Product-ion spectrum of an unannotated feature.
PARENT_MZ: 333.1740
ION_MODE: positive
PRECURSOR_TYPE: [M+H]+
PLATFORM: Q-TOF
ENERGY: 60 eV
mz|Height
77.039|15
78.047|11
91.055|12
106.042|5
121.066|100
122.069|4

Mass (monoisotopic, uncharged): 332.1671. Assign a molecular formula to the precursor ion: C17H25N4OS+. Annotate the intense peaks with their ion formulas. 121.066 C8H9O+, 91.055 C7H7+, 78.047 C6H6+, 77.039 C6H5+. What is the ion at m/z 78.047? C6H6+. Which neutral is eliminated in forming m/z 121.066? C9H16N4S. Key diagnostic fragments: 121.066 = methoxybenzyl; 91.055 = benzyl/tropylium; 77.039 = phenyl. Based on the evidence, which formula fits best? C17H24N4OS. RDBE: 8. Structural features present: methoxy, tertiary amine, aniline nitrogen, benzene ring, piperidine. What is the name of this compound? N-({1-[(4-methoxyphenyl)methyl]piperidin-4-yl}methyl)-5-methyl-1,3,4-thiadiazol-2-amine. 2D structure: c1cc(CN2CCC(CNc3nnc(C)s3)CC2)ccc1OC.
